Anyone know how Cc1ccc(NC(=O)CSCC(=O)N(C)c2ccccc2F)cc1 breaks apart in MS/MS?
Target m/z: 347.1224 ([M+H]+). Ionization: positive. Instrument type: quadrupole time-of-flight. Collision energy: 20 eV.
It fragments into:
strong (>30%): 240.0493 212.0544 194.0636
medium (5-30%): 347.1228 222.0586 138.0716 120.0813
